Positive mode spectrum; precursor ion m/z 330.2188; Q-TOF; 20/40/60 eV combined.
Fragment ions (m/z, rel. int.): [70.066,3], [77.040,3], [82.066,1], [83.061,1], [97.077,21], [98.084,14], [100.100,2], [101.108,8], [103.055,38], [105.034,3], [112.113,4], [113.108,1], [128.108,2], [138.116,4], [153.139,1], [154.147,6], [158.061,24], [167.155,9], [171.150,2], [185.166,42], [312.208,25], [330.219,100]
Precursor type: [M+H]+
Empirical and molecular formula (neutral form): C19H27N3O2
Proposed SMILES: CCC(C)(O)CN1CCN(Cc2nc(-c3ccccc3)co2)CC1
